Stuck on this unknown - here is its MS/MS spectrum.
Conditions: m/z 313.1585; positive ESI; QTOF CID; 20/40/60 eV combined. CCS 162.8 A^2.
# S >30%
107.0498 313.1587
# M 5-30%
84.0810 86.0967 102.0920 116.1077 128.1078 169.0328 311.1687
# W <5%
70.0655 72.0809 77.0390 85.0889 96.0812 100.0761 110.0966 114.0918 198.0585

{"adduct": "[M+H]+", "formula": "C15H24N2O3S", "groups": "secondary amine, tertiary amine, benzene ring, morpholine", "smiles": "CCN1CCOC(CNCc2ccc(S(C)(=O)=O)cc2)C1"}
